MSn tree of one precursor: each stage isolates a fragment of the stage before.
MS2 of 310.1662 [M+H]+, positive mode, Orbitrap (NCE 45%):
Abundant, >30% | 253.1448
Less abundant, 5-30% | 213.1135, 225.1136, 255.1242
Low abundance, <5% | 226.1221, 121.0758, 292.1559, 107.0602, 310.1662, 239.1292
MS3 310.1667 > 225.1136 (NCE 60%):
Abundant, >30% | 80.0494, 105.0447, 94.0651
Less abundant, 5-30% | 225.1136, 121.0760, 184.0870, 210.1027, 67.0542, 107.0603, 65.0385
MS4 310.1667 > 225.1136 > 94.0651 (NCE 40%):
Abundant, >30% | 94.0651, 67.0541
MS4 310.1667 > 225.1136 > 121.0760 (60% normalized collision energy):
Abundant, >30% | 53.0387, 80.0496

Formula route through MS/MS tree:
C17H20N5O+ -(C4H7NO)-> C13H13N4+ -(C6H4N2)-> C7H9N2+
Determine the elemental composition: C17H19N5O. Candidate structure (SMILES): CC1=NOC(CNc2nc(-c3cccnc3)nc3c2CCC3)C1.
